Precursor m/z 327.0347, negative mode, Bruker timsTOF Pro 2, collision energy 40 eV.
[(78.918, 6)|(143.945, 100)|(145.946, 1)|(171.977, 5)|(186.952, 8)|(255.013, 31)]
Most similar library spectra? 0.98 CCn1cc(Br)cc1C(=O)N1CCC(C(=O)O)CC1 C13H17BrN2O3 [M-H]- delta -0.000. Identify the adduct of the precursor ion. [M-H]-. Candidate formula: C13H17BrN2O3. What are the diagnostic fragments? 78.918 = bromide. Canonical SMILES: CCn1cc(Br)cc1C(=O)N1CCCC(C(=O)O)C1.
